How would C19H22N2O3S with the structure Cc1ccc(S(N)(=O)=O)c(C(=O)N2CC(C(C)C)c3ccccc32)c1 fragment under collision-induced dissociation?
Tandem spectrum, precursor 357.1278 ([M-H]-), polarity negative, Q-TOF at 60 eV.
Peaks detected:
m/z	RA (%)	Ion
61.972	9	NOS-
77.967	20	NO2S-
78.974	42	HNO2S-
79.982	37	H2NO2S-
104.051	11	C7H6N-
105.035	22
116.051	100	C8H6N-
158.098	34	C11H12N-
160.113	15	C11H14N-
168.012	12	C7H6NO2S-
169.020	45	C7H7NO2S-
196.008	19	C8H6NO3S-
